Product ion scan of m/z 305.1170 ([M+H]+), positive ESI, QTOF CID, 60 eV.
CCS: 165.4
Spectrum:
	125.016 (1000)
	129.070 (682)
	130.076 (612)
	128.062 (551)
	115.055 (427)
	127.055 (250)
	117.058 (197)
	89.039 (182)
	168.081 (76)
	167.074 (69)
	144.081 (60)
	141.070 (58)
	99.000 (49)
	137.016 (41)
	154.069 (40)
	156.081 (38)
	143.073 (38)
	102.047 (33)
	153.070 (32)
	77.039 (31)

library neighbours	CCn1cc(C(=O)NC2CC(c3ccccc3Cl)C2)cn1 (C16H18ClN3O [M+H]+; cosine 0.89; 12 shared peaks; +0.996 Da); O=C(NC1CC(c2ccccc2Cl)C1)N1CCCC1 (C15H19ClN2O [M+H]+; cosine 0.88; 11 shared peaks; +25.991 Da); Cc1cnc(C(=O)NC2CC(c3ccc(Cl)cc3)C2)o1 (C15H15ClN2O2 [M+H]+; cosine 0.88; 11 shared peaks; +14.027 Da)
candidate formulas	C10H14F2N6O3 (+0.6 ppm), C15H17ClN4O (+2.1 ppm), C11H23F2O3PS (+7.8 ppm); 53 CHNOPSFCl formulas within 10 ppm
formula	C15H17ClN4O
diagnostic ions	125.016 = chlorobenzyl
smiles	CCn1nncc1C(=O)N1CCCC1c1ccccc1Cl
